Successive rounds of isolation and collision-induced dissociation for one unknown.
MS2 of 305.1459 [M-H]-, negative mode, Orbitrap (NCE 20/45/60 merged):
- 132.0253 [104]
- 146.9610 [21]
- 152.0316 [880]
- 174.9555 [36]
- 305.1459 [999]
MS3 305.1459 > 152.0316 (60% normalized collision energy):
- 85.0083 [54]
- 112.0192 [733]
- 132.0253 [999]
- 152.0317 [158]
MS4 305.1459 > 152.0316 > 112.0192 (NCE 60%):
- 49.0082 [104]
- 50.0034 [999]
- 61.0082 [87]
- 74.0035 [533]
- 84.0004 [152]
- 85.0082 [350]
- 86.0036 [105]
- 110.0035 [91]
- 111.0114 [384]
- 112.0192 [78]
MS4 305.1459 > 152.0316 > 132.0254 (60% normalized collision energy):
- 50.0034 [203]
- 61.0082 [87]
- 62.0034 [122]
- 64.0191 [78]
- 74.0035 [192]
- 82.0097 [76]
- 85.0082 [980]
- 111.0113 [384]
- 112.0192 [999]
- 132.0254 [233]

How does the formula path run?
C17H19F2N2O- -(C9H15NO)-> C8H4F2N- -(F2H2)-> C8H2N-
C17H19F2N2O- -(C9H15NO)-> C8H4F2N- -(FH)-> C8H3FN-
What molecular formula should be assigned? C17H20F2N2O
Please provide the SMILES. CC1(C)CCC(NC(=O)c2cc3c(F)cc(F)cc3[nH]2)CC1
